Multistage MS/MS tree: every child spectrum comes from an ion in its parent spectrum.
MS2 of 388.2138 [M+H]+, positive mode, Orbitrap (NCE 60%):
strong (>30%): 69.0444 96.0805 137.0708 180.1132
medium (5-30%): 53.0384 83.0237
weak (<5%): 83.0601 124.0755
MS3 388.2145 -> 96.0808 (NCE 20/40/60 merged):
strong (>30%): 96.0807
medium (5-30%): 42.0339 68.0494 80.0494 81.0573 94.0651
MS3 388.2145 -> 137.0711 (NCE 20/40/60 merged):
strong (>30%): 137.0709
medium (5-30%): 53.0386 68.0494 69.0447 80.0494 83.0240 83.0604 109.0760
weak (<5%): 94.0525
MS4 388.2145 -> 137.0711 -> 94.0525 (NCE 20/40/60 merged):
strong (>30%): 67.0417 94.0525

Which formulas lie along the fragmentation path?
C20H27FN5O2+ -(C14H17FN4O2)-> C6H10N+
C20H27FN5O2+ -(C13H18FN3O)-> C7H9N2O+ -(C2H3O)-> C5H6N2+
Best-fit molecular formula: C20H26FN5O2
Candidate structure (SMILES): C1(c2nc(C)no2)CCN(CC(=O)N2CCN(c3ccccc3F)CC2)CC1
